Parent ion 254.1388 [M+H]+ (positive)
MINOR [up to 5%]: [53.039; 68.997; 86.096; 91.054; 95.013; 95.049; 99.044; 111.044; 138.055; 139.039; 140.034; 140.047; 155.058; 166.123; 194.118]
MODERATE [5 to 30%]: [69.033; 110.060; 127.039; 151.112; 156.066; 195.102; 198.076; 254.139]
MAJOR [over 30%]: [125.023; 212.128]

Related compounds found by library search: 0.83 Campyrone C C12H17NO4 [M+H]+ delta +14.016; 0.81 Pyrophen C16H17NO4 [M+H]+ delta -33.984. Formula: C13H19NO4. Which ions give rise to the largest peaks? 212.128 C11H18NO3+; 198.076 C9H12NO4+; 195.102 C11H15O3+; 156.066 C7H10NO3+; 151.112 C10H15O+; 127.039 C6H7O3+; 125.023 C6H5O3+; 69.033 C4H5O+. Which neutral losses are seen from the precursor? C2H2O (ketene) to 212.128. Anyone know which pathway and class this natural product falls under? Polyketides; Cyclic polyketides; 2-pyrone derivatives. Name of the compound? Campyrone A. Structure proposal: c1(=O)cc(OC)cc(C(NC(C)=O)C(C)CC)o1. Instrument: Orbitrap ID-X, MSn scans merged into one pseudo-MS2. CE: stepped or merged NCE 15/20/40/60.
